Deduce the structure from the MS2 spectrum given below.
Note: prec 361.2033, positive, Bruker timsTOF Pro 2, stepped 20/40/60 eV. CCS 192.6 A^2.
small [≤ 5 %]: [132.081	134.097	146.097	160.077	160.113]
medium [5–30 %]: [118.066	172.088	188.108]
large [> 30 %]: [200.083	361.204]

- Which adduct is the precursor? [M+H]+
- Deduce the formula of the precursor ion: C22H25N4O+
- Precursor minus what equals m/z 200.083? C11H15N
- Empirical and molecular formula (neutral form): C22H24N4O
- Unsaturation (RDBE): 13
- Which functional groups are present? amide; benzene ring
- What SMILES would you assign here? CCc1cccc2c1N(C(=O)Cc1nnc(-c3ccccc3)n1C)CCC2
